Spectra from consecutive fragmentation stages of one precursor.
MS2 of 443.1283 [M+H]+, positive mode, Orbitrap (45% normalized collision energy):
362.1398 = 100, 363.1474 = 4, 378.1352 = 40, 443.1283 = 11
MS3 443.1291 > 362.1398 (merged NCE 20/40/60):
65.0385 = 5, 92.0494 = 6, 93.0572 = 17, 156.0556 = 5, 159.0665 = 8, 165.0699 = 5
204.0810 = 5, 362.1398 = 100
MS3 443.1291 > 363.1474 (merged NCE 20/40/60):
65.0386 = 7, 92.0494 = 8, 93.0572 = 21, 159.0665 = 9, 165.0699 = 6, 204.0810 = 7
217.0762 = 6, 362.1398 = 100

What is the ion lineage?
C23H19N6O2S+ -(H3NO2S)-> C23H16N5+
C23H19N6O2S+ -(H2NO2S)-> C23H17N5+
What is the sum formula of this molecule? C23H18N6O2S
Identify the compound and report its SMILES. NS(=O)(=O)c1ccc(Nc2nc(-c3cccc(-c4ccccc4)c3)c3[nH]cnc3n2)cc1
Compound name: CDK2 inhibitor 73
